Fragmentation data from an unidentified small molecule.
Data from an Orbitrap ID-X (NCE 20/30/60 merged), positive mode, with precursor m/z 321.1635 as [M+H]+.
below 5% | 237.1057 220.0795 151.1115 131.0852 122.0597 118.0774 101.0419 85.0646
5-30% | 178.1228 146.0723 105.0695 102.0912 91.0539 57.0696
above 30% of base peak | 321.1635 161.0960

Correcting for [M+H]+, the parent compound comes out at 321.1635 - 1.0073 = 320.1562 Da.
Elemental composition C17H24N2O2S (+1.2 ppm, RDBE 7), picked from 16 formulas within 5 ppm.
My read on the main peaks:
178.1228 C11H16NO+, loss of C6H9NOS
161.0960 C11H13O+, loss of C6H12N2OS
146.0723 C10H10O+, loss of C7H15N2OS
102.0912 C5H12NO+, loss of C12H13NOS
57.0696 C4H9+, loss of C13H16N2O2S; butyl cation
The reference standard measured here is 4-tert-butyl-N-{[(tetrahydro-2-furanylmethyl)amino]carbonothioyl}benzamide, C17H24N2O2S, CC(C)(C)c1ccc(C(=O)NC(=S)NCC2CCCO2)cc1.
